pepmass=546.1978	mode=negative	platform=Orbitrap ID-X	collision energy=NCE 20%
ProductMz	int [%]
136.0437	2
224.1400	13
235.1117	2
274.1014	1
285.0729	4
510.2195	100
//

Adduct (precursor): [M+Cl]-. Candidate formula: C23H37N5O4S2. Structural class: Benzenoids / Benzene and substituted derivatives. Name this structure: Litronesib. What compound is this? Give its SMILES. CCNCCS(=O)(=O)NCC1(c2ccccc2)SC(NC(=O)C(C)(C)C)=NN1C(=O)C(C)(C)C.
